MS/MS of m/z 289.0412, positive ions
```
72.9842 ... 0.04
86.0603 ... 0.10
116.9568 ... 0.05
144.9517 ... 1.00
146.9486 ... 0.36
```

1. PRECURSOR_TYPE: [M+H]+
2. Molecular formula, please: C11H13ClN2O3S
3. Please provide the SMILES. CNC(=O)C1CN(C(=O)c2ccc(Cl)s2)CCO1
4. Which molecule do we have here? 4-(5-chlorothiophene-2-carbonyl)-N-methylmorpholine-2-carboxamide
5. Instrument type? Bruker timsTOF Pro 2
6. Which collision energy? 40 eV
7. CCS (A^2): 157.4
